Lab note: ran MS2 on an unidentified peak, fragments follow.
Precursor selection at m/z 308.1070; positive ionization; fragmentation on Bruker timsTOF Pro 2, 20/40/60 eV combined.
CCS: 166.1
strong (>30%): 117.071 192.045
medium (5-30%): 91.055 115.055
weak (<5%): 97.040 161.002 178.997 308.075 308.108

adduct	[M+H]+
formula	C14H17N3O3S
smiles	Cc1onc(N)c1S(=O)(=O)N(C)C1CCc2ccccc21
